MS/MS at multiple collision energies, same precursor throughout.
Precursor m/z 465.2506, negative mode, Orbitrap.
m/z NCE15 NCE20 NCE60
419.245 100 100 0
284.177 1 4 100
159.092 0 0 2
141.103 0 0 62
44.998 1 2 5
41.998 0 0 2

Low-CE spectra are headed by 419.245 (C25H31N4O2-); high-CE spectra are headed by 284.177 (C17H22N3O-).
- Note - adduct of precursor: [M+HCOO]-
- Which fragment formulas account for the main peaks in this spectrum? 419.245 C25H31N4O2-; 284.177 C17H22N3O-; 141.103 C7H13N2O-
- Which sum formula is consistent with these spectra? C25H32N4O2
- Compound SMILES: Cc1[nH]c(C(=O)N2CCC(CC(=O)NCCc3c[nH]c4ccccc34)CC2)c(C)c1C
